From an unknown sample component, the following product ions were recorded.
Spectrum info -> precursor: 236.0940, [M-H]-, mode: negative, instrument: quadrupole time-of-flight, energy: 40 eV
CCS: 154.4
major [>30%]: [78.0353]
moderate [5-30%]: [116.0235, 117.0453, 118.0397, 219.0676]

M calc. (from [M-H]-): 236.0940 + 1.0073 = 237.1013 Da
Within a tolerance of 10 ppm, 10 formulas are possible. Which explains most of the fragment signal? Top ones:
C9H16FNO5 +0.1 ppm, 77%
C13H11N5 -0.7 ppm, 100%
C12H15NO4 +4.9 ppm, 77%
C10H12FN5O -5.5 ppm, 100%
C12H16ClN3 -8.4 ppm, 100%
Tie-break: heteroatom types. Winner C13H11N5 (-0.7 ppm, RDBE 11); runner-up C12H16ClN3 needs more element kinds.
Working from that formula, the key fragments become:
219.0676 C13H7N4-, loss of ammonia (H3N)
78.0353 C5H4N-, loss of C8H6N4
Fragment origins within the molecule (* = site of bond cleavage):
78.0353 *c1cccnc1
The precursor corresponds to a C13H11N5 species with structure c1cncc(CNc2ccc3nccnc3n2)c1.
